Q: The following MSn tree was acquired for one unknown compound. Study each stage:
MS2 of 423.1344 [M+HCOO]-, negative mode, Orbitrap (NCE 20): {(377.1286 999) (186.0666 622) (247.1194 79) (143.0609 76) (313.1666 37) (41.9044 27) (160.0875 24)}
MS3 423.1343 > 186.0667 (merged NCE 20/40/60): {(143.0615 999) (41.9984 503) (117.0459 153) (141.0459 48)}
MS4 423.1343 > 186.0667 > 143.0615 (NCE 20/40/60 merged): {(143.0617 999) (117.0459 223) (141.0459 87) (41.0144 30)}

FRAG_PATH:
C18H23N4O6S- -(C8H15NO5S)-> C10H8N3O- -(CHNO)-> C9H7N2-
{"formula": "C17H22N4O4S", "smiles": "CC(NC(=O)N1CCOC2(CCS(=O)(=O)C2)C1)c1nc2ccccc2[nH]1"}
